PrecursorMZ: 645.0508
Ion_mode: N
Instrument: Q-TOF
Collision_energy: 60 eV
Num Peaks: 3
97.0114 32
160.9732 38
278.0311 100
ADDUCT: [2M-H]-
FORMULA: C14H13NO4S2
PRECURSOR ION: C28H25N2O8S4-
FRAGMENTS: 278.0311 C13H12NO2S2-; 160.9732 C5H5O2S2-; 97.0114 C5H5S-
RDBE: 9
SMILES: Cc1ccc(S(=O)(=O)N2CC(C(=O)O)c3ccccc32)s1
NAME: 1-[(5-methylthiophen-2-yl)sulfonyl]-2,3-dihydro-1H-indole-3-carboxylic acid
